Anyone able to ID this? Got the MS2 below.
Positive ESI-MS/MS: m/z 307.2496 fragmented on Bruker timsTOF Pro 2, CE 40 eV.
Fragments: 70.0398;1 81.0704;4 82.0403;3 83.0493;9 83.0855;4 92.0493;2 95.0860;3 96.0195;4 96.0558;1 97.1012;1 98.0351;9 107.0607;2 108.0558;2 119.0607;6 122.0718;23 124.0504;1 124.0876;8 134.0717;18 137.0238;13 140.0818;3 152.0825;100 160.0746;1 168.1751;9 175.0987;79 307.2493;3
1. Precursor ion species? [M+H]+
2. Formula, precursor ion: C17H31N4O+
3. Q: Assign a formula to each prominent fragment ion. 175.0987 C9H11N4+, 168.1751 C11H22N+, 152.0825 C7H10N3O+, 134.0717 C7H8N3+, 124.0876 C6H10N3+, 122.0718 C6H8N3+, 98.0351 C3H4N3O+, 83.0493 C5H7O+
4. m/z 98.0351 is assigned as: C3H4N3O+
5. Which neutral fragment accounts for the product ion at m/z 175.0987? C8H20O
6. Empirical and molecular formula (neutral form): C17H30N4O
7. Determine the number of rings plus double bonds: 5
8. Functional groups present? secondary amine
9. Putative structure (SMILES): CC(C)C1CCC(CNCC2CCOC2c2ncn[nH]2)CC1
